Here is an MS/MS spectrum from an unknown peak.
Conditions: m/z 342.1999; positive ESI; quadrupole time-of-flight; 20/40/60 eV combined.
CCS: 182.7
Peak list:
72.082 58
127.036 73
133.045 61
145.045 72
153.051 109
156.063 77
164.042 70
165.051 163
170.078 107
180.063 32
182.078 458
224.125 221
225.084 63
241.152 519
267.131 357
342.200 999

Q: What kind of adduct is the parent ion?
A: [M+H]+
Q: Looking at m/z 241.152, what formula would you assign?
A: C13H19F2N2+
Q: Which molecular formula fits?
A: C17H25F2N3O2
Q: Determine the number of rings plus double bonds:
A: 6
Q: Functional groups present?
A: alcohol; tertiary amine; urea; benzene ring; pyrrolidine; aryl fluoride
Q: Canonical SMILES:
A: Fc1ccc(C2C(NC(=O)NCCCO)CCN2C(C)C)cc1F
